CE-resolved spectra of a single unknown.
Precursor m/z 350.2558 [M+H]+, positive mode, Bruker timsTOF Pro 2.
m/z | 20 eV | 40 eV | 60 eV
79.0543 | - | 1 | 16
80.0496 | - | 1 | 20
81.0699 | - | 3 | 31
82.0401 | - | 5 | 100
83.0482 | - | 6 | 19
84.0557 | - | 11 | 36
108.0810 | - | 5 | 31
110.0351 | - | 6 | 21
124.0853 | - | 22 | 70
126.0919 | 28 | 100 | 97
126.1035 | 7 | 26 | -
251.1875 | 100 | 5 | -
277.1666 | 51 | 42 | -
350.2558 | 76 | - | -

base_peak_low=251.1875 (C13H23N4O+); base_peak_high=82.0401 (C3H4N3+)
FORMULA	C18H31N5O2
SMILES	CC(C)CNC(=O)N1CCCC(CC(=O)Nc2cnn(C(C)C)c2)C1
